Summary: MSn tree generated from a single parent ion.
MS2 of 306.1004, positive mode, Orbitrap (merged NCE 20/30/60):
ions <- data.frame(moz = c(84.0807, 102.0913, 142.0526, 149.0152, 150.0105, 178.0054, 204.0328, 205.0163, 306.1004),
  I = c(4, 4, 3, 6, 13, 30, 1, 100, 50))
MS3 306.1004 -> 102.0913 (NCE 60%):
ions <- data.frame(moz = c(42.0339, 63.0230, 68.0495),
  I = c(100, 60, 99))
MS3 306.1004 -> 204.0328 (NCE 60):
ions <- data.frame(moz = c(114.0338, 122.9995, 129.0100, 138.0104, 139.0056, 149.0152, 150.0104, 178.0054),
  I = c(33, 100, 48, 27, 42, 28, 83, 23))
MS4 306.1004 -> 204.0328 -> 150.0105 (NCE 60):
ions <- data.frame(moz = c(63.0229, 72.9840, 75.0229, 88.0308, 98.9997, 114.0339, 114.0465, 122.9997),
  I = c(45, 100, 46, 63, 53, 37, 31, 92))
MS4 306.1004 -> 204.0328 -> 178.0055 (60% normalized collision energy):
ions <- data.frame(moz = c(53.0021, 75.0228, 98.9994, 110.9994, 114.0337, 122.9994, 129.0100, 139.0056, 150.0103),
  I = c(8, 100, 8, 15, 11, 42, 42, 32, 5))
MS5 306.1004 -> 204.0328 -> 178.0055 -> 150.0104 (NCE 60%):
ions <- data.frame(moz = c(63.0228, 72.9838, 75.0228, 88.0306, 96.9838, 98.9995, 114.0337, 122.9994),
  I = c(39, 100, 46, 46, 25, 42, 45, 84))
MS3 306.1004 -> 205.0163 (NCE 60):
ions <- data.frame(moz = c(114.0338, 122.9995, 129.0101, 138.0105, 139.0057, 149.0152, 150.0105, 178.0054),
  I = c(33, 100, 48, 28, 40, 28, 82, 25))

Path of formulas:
C15H17ClN3O2+ -(C10H5ClN2O)-> C5H12NO+
C15H17ClN3O2+ -(C5H10O2)-> C10H7ClN3+ -(C2H2N2)-> C8H5ClN+
C15H17ClN3O2+ -(C5H11NO)-> C10H6ClN2O+
1. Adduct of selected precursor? [M+H]+
2. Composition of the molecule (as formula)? C15H16ClN3O2
3. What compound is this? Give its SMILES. CCC1(O)CN(C(=O)c2cn[nH]c2-c2ccccc2Cl)C1
